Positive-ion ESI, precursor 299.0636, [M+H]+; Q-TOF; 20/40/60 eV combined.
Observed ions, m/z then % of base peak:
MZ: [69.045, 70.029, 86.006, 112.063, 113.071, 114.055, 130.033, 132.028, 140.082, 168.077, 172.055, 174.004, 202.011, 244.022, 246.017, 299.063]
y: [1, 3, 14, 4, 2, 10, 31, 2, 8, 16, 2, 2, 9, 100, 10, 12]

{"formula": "C11H14N4O2S2", "smiles": "C#CCNC(=O)CSc1nnc(N2CCOCC2)s1", "name": "2-{[5-(morpholin-4-yl)-1,3,4-thiadiazol-2-yl]sulfanyl}-N-(prop-2-yn-1-yl)acetamide"}
